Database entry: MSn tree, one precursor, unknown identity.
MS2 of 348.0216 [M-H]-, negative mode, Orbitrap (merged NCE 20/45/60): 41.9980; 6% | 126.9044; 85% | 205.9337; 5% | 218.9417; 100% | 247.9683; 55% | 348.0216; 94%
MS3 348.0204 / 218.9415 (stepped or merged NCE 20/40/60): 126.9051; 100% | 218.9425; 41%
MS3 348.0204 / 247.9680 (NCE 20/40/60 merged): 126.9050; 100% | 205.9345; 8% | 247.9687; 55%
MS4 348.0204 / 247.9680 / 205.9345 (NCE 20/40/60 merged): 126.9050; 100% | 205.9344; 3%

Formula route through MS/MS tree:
C11H15IN3O2-, minus C6H11NO2 gives C5H4IN2-
C11H15IN3O2-, minus C5H8O2 gives C6H7IN3-, minus C2H4N gives C4H3IN2-
Q: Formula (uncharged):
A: C11H16IN3O2
Q: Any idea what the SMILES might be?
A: C(=O)(OC(C)(C)C)N1CCc2nc(I)[nH]c2C1
